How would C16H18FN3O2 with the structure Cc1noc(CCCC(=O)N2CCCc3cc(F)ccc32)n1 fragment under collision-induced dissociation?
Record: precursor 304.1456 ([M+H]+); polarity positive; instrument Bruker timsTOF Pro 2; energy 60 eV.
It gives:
above 30% of base peak: m/z 124.056 [C7H7FN+]
5-30%: m/z 82.054 [C4H6N2+] 83.025 111.055 [C5H7N2O+] 135.048 [C8H6FN+] 136.056 [C8H7FN+] 150.035 [C8H5FNO+] 150.072 [C9H9FN+]
